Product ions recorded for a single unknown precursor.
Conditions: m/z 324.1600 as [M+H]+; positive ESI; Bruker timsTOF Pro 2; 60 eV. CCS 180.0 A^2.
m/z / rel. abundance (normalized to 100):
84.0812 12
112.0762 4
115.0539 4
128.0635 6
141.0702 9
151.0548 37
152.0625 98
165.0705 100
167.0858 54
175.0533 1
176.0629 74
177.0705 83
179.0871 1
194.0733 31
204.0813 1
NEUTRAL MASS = 323.1521
FRAGMENTS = 194.0733 C14H10O+; 177.0705 C14H9+; 176.0629 C14H8+; 167.0858 C13H11+; 165.0705 C13H9+; 152.0625 C12H8+; 151.0548 C12H7+; 84.0812 C5H10N+
DIAGNOSTIC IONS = 84.0812 = tetrahydropyridinium (piperidine type)
FORMULA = C20H21NO3
SMILES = O=C(O)C1CCCN(C(=O)C2CC2c2ccc3ccccc3c2)C1
NAME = 1-[2-(naphthalen-2-yl)cyclopropanecarbonyl]piperidine-3-carboxylic acid
